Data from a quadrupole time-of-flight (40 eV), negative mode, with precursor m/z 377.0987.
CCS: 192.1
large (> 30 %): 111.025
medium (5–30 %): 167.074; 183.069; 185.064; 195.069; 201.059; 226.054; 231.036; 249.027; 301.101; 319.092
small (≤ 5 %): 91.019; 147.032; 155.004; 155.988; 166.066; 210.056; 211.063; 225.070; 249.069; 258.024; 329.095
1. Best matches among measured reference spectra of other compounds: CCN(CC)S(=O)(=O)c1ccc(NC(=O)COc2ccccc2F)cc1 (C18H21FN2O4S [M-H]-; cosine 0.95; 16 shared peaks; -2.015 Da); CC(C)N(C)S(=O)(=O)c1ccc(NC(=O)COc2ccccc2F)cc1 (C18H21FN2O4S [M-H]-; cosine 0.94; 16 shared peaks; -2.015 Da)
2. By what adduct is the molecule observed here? [M-H]-
3. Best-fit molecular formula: C18H19FN2O4S
4. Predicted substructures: amide, sulfonamide, benzene ring, pyrrolidine, aryl fluoride
5. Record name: 2-(2-fluorophenoxy)-N-[4-(pyrrolidine-1-sulfonyl)phenyl]acetamide
6. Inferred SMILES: O=C(COc1ccccc1F)Nc1ccc(S(=O)(=O)N2CCCC2)cc1
